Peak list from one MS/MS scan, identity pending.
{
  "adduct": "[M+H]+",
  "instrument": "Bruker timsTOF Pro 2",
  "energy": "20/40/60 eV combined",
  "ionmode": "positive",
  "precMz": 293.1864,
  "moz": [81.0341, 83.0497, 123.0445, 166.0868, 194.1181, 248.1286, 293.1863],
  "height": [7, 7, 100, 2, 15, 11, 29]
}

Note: [M+H]+ assumed; M = 293.1864 - 1.0073 = 292.1791 Da.
13 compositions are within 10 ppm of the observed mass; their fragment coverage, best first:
C16H24N2O3 +1.5 ppm, 95%
C11H25ClN6O +4.4 ppm, 87%
C10H25N6O2P +5.0 ppm, 21%
C9H21FN8O2 +6.8 ppm, 16%
Most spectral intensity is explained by C16H24N2O3; it sits at +1.5 ppm with RDBE 6.
Which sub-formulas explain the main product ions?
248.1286 C14H18NO3+, loss of dimethylamine or ethylamine (C2H7N)
194.1181 C11H16NO2+, loss of C5H9NO
123.0445 C7H7O2+, loss of C9H18N2O
83.0497 C5H7O+, loss of C11H18N2O2
81.0341 C5H5O+, loss of C11H20N2O2
Product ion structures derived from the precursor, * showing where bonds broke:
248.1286 *CCN(CC1(*)CCOC1)C(=O)c1cc(C)oc1C
123.0445 *C(=O)c1cc(C)oc1C
83.0497 *CC1(*)CCOC1
Annotation: CCN1CCN(C(=O)c2cc(C)oc2C)CC12CCOC2, C16H24N2O3
